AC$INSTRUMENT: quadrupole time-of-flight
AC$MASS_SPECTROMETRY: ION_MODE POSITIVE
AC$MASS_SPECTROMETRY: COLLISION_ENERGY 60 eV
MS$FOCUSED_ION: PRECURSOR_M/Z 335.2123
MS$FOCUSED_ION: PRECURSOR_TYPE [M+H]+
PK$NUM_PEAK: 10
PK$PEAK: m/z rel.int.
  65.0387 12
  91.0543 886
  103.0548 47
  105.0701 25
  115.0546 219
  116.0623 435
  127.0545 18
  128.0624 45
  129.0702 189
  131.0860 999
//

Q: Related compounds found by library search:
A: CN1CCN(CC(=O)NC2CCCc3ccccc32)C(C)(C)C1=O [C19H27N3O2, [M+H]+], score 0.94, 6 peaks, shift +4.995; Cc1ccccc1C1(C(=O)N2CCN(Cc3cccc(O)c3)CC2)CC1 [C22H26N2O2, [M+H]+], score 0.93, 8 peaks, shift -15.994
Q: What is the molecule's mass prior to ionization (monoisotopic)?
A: 334.2045
Q: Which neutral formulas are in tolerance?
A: C22H26N2O (+1.5 ppm), C19H27FN2O2 (-1.9 ppm), C12H24F2N8O (+2.7 ppm), C16H28F2N2O3 (-5.3 ppm); 19 CHNOPSFCl formulas within 10 ppm
Q: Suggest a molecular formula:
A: C22H26N2O
Q: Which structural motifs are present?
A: lactam; secondary amine; benzene ring
Q: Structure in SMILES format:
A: O=C1CC(CNCc2ccc3c(c2)CCC3)CN1Cc1ccccc1
